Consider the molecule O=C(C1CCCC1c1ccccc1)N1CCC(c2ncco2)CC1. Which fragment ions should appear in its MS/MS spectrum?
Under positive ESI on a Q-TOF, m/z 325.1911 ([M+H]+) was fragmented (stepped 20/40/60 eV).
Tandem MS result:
m/e: 82.066; 91.055; 94.066; 95.073; 96.081; 110.061; 136.076; 145.102; 151.087; 153.103; 173.097; 325.191
RelativeIntensity: 3; 65; 4; 3; 2; 5; 3; 35; 6; 100; 2; 19
label: C5H8N+; C7H7+; C6H8N+; C6H9N+; C6H10N+; C6H8NO+; C8H10NO+; C11H13+; C8H11N2O+; C8H13N2O+; C12H13O+; C20H25N2O2+
